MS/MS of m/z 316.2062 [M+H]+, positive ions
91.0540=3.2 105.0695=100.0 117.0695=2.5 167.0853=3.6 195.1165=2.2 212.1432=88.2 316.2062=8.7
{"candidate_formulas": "C23H25N (+0.7 ppm), C15H29N3O2S (+2.8 ppm), C20H26FNO (-2.9 ppm); 7 CHNOPSFCl formulas within 5 ppm", "formula": "C23H25N", "fragments": "212.1432 C15H18N+, 167.0853 C13H11+, 105.0695 C8H9+, 91.0540 C7H7+", "class": "Benzenoids > Benzene and substituted derivatives > Diphenylmethanes", "smiles": "CC(NCCC(c1ccccc1)c1ccccc1)c1ccccc1", "name": "fendiline", "instrument": "Orbitrap ID-X", "collision_energy": "NCE 20"}
